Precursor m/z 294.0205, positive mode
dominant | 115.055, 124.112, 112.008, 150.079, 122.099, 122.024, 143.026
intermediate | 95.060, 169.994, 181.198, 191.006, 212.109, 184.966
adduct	[M+H]+
neutral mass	293.0125
formula	C10H12ClNO5S
smiles	COc1cc(C)c(S(=O)(=O)NCC(=O)O)cc1Cl
name	2-(5-chloro-4-methoxy-2-methylbenzenesulfonamido)acetic acid
instrument	Bruker timsTOF Pro 2
collision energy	stepped 20/40/60 eV
ccs	173.3
